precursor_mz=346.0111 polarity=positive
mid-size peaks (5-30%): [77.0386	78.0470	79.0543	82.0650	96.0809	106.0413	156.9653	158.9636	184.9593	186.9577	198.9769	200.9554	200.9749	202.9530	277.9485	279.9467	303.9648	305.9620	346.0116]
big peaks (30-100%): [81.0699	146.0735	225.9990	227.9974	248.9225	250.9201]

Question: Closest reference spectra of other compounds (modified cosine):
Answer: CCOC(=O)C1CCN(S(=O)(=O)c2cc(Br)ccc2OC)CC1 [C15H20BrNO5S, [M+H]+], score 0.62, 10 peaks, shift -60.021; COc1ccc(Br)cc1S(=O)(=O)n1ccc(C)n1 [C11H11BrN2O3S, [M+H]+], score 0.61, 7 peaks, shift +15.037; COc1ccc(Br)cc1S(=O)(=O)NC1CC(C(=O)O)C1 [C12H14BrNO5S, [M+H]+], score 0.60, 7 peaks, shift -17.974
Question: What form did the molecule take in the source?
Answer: [M+H]+
Question: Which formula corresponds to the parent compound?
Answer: C13H16BrNO3S
Question: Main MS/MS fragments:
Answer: 248.9225 C7H6BrO3S+, 96.0809 C6H10N+, 81.0699 C6H9+
Question: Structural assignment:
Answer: C=CCN(CC=C)S(=O)(=O)c1cc(Br)ccc1OC
Question: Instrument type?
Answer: Bruker timsTOF Pro 2
Question: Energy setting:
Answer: 20 eV
Question: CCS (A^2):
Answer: 160.5
